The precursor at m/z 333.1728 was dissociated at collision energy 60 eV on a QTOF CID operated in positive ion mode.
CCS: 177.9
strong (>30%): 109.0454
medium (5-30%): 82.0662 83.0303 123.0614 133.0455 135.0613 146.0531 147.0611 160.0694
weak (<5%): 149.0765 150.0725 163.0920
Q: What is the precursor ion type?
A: [M+H]+
Q: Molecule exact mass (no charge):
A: 332.1649
Q: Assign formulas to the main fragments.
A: 160.0694 C11H9F+, 147.0611 C10H8F+, 146.0531 C10H7F+, 135.0613 C9H8F+, 133.0455 C9H6F+, 123.0614 C8H8F+, 109.0454 C7H6F+, 82.0662 C5H8N+
Q: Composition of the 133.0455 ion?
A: C9H6F+
Q: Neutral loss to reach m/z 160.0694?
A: C6H13N4O2
Q: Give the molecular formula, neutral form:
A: C17H21FN4O2
Q: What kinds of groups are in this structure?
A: amide, alcohol, benzene ring, piperidine, aryl fluoride
Q: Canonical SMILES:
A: O=C(CCn1cncn1)N1CCC(O)(Cc2cccc(F)c2)CC1
Q: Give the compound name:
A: 1-{4-[(3-fluorophenyl)methyl]-4-hydroxypiperidin-1-yl}-3-(1H-1,2,4-triazol-1-yl)propan-1-one
